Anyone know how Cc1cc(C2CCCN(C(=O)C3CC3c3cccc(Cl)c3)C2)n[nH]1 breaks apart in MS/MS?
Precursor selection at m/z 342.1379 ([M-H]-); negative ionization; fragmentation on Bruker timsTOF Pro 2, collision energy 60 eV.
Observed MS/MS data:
81.0454[7.8] [C4H5N2-] 94.0542[5.7] [C5H6N2-] 95.0617[100.0] [C5H7N2-] 107.0620[30.4] [C6H7N2-] 120.0705[25.9] 133.0775[9.0] [C8H9N2-] 134.0718[5.1] [C7H8N3-] 135.0923[9.0] [C8H11N2-] 162.1035[29.5] [C9H12N3-] 164.1195[45.3] [C9H14N3-] 177.0114[3.2] [C10H6ClO-]
CCS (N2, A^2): 184.2
